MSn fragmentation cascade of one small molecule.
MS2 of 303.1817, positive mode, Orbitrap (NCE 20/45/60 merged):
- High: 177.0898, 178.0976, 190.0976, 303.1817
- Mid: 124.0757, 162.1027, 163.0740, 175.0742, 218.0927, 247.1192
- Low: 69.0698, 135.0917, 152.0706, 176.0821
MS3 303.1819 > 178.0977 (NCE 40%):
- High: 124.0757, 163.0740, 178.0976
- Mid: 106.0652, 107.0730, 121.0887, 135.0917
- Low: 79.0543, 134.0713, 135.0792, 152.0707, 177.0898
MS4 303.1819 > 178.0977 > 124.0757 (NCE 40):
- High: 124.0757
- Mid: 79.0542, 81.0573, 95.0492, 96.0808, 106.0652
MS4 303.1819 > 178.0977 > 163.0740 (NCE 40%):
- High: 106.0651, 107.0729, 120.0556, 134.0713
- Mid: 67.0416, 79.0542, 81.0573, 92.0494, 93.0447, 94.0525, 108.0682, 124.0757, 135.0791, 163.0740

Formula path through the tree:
C16H23N4O2+ -(C7H11NO)-> C9H12N3O+ -(C2H2N2)-> C7H10NO+
C16H23N4O2+ -(C7H11NO)-> C9H12N3O+ -(CH3)-> C8H9N3O+
Question: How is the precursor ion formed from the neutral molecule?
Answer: [M+H]+
Question: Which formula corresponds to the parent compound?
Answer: C16H22N4O2
Question: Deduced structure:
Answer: Cc1cc(C)c2c(OCC(=O)N3CCC3(C)C)nn(C)c2n1
